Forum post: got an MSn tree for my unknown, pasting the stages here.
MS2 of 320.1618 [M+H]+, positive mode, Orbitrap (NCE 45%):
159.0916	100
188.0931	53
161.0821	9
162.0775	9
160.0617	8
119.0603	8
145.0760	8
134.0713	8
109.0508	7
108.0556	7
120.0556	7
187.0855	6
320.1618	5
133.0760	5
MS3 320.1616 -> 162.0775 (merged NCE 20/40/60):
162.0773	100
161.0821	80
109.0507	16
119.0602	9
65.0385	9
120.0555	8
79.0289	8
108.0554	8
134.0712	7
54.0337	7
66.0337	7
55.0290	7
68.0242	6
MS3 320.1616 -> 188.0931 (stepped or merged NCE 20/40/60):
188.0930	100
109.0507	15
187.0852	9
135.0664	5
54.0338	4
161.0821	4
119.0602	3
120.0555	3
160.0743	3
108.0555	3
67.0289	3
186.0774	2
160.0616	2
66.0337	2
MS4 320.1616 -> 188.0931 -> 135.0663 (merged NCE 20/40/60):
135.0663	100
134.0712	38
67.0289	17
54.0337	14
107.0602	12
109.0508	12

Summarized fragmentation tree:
C17H18N7+ -(C10H10N2)-> C7H8N5+
C17H18N7+ -(C8H8N2)-> C9H10N5+ -(C3H3N)-> C6H7N4+
1. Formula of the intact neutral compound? C17H17N7
2. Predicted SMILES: Cc1cc(N2CC(n3c(C)nc4ccccc43)C2)n2ncnc2n1
